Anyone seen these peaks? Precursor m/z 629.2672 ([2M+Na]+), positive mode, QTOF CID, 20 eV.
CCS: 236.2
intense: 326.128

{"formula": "C16H18FN3O2", "precursor_ion": "C32H36F2N6NaO4+", "rdbe": "9"}
